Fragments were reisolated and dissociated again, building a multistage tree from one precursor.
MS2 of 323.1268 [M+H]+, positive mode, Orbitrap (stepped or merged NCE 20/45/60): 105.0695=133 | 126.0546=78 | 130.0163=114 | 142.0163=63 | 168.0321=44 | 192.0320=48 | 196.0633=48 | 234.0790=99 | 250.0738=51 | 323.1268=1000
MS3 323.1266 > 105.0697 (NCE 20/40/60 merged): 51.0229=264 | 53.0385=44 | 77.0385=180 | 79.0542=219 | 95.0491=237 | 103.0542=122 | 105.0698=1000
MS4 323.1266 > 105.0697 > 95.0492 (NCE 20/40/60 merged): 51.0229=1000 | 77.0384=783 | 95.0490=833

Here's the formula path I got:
C15H20ClN4O2+ -(C7H11ClN4O2)-> C8H9+
FORMULA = C15H19ClN4O2
SMILES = CN1CC2(CC3CCC(C2)N3c2ncc(Cl)cn2)OCC1=O
